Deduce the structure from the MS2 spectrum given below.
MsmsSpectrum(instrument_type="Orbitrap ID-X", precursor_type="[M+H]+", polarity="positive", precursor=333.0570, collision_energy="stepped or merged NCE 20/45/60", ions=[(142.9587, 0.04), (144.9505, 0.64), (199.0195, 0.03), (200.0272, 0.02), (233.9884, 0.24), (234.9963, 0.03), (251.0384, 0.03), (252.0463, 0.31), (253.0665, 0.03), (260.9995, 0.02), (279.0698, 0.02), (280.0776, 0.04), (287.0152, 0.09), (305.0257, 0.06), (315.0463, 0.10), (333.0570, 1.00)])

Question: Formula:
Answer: C15H13ClN4OS
Question: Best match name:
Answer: 5-CHLORO-N-{3-CYCLOBUTYL-[1,2,4]TRIAZOLO[4,3-A]PYRIDIN-8-YL}THIOPHENE-2-CARBOXAMIDE
Question: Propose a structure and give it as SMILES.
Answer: O=C(Nc1cccn2c(C3CCC3)nnc12)c1ccc(Cl)s1
